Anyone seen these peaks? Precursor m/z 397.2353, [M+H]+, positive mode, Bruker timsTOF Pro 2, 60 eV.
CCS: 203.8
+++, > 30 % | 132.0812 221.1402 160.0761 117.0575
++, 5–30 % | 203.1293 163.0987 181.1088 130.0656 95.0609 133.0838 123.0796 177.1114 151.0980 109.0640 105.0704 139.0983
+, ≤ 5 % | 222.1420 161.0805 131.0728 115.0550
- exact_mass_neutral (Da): 396.2274
- Which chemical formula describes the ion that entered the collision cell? C21H29N6O2+
- Key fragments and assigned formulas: 221.1402 C11H17N4O+, 203.1293 C11H15N4+, 160.0761 C10H10NO+, 132.0812 C9H10N+, 117.0575 C8H7N+
- Which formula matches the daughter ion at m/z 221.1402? C11H17N4O+
- Loss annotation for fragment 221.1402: C10H12N2O
- Suggest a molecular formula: C21H28N6O2
- What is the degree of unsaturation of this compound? 11
- functional_groups: amide; alcohol; aniline nitrogen; pyridine; pyrrolidine; pyrimidine
- Top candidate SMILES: CN(C)c1cc(N2CC(O)CC2CNC(=O)c2cncc3c2CCCC3)ncn1
